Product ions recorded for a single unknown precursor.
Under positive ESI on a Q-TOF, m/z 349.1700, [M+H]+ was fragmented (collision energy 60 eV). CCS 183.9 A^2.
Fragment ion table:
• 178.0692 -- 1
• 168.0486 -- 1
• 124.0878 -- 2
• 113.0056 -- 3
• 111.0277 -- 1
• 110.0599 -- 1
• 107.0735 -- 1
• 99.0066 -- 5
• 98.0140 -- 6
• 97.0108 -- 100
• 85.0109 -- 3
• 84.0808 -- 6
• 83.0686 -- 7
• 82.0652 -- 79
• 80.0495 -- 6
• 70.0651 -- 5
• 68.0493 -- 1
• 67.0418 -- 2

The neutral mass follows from [M+H]+ as 349.1700 - 1.0073 = 348.1627 Da.
57 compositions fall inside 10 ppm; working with C17H24N4O2S (+2.1 ppm; RDBE 8).
Fragment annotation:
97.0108 C5H5S+, loss of C12H20N4O2
85.0109 C4H5S+, loss of C13H20N4O2
84.0808 C5H10N+, loss of C12H15N3O2S
82.0652 C5H8N+, loss of C12H17N3O2S
80.0495 C5H6N+, loss of C12H19N3O2S
70.0651 C4H8N+, loss of C13H17N3O2S; pyrrolinium (proline/pyrrolidine immonium)
Candidate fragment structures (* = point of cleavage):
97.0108 *Cc1ccsc1
85.0109 *c1ccsc1
84.0808 *CN1CCCC1*
82.0652 *CN1CCCC1*
All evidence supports C17H24N4O2S with the connectivity CC(C)c1nc(C2CCCN2CC(=O)N(C)Cc2ccsc2)no1.
